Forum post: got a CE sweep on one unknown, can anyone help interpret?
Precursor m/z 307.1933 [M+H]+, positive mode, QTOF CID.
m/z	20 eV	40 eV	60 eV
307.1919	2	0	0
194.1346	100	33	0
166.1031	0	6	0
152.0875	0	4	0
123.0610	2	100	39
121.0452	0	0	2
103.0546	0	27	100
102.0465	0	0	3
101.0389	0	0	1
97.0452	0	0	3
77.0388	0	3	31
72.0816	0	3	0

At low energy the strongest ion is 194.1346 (C12H17FN+), but at high energy 103.0546 (C8H7+) outgrows it.
formula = C16H23FN4O
smiles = CCCN(CCc1cccc(F)c1)Cc1nc(N(C)C)no1
